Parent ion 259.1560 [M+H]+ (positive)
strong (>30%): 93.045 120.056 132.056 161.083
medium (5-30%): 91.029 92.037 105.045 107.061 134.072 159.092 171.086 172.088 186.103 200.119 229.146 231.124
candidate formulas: C14H18N4O (+2.6 ppm), C12H23N2O2P (-3.8 ppm), C14H26S2 (+4.4 ppm), C8H20F2N4O3 (-6.3 ppm); 10 CHNOPSFCl formulas within 10 ppm
formula: C14H18N4O
fragments: 231.124 C12H15N4O+; 229.146 C13H17N4+; 186.103 C11H12N3+; 172.088 C10H10N3+; 161.083 C8H9N4+; 134.072 C7H8N3+; 132.056 C7H6N3+; 120.056 C6H6N3+
rdbe: 8
smiles: Cc1nc(N2CCC3(CCO3)CC2)c2cc[nH]c2n1
instrument: Bruker timsTOF Pro 2
collision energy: 60 eV
ccs: 160.0
